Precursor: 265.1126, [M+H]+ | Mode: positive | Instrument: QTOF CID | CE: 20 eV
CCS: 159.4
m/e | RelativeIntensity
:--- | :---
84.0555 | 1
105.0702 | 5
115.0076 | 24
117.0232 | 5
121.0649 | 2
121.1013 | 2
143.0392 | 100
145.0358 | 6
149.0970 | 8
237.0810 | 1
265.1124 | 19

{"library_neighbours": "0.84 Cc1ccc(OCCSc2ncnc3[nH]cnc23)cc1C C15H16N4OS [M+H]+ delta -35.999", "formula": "C12H16N4OS", "fragments": "149.0970 C10H13O+, 143.0392 C4H7N4S+, 115.0076 C2H3N4S+", "groups": "thioether; benzene ring", "smiles": "Cc1cccc(C)c1OCCSc1nnc(N)[nH]1"}
